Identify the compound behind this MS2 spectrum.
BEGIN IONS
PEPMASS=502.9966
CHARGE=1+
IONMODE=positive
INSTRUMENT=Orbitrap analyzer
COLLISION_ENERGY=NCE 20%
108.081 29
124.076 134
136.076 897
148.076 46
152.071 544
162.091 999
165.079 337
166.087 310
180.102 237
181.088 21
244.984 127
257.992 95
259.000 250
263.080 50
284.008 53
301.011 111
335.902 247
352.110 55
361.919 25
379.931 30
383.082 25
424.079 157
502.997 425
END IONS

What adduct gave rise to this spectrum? [M+H]+. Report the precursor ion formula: C22H21Br2N2O2+. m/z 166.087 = C9H12NO2+. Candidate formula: C22H20Br2N2O2. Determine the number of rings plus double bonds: 13. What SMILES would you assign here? COc1cccc(NCC(O)Cn2c3ccc(Br)cc3c3cc(Br)ccc32)c1. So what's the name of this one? P7C3-OMe.
